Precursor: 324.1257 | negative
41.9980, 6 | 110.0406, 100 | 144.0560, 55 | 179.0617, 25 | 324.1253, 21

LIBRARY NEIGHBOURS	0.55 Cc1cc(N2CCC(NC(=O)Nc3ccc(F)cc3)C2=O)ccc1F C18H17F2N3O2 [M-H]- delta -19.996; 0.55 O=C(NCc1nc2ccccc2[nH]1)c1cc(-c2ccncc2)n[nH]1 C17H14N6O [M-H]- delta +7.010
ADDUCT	[M-H]-
FORMULA	C17H16FN5O
RDBE	12
SMILES	c1(F)ccc(NC(=O)NCCn2ccc(-c3ccccn3)n2)cc1
INSTRUMENT	Orbitrap ID-X
COLLISION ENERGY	NCE 15
